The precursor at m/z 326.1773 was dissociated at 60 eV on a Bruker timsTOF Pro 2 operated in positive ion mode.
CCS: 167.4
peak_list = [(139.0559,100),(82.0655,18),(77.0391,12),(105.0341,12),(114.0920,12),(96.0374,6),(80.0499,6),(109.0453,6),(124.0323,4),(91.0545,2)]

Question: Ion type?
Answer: [M+H]+
Question: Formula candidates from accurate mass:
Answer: C14H25F2NO5 (-0.2 ppm), C10H21F6N5 (-0.3 ppm), C17H24FNO4 (+3.3 ppm), C13H23N7OS (+4.7 ppm), C14H26ClF2N3O (-9.9 ppm); 27 CHNOPSFCl formulas within 10 ppm
Question: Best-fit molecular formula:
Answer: C17H24FNO4
Question: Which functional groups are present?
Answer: amide; methoxy; benzene ring; pyrrolidine; aryl fluoride
Question: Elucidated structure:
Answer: COCC1CC(OC)CN1C(=O)CCc1ccc(OC)c(F)c1
Question: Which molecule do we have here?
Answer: 3-(3-fluoro-4-methoxyphenyl)-1-[(2S,4S)-4-methoxy-2-(methoxymethyl)pyrrolidin-1-yl]propan-1-one
